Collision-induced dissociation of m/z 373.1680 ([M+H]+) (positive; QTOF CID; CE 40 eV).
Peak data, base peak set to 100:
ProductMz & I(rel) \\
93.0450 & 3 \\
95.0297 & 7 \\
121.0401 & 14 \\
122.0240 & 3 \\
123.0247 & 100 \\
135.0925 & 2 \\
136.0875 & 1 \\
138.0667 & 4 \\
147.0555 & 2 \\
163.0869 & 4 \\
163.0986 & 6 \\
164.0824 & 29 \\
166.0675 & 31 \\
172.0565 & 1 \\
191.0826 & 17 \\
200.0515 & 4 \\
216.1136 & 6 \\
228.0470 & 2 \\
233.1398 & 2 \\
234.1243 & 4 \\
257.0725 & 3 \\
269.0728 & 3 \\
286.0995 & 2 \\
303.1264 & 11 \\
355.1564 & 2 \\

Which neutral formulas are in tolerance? C13H29ClN4O4S (+2.5 ppm), C19H21FN4O3 (+2.6 ppm), C20H30Cl2O2 (-4.2 ppm), C16H27F3O4S (+6.7 ppm), C14H24N6O4S (+7.4 ppm); 81 CHNOPSFCl formulas within 10 ppm
What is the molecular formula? C19H21FN4O3
Degrees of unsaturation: 11
Please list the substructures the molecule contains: amide; benzene ring; pyridine; aryl fluoride
Can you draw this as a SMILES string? CC(C)C(=O)Nc1cc(C(=O)NCCNC(=O)c2ccccc2F)ccn1
